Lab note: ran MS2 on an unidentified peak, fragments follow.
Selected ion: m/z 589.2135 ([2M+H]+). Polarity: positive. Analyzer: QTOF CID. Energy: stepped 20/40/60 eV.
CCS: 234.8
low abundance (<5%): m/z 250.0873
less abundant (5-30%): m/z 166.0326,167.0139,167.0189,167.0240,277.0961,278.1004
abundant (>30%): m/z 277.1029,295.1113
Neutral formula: C14H18N2O3S. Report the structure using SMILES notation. CS(=O)c1ccc(C(=O)NC2CCCCNC2=O)cc1.
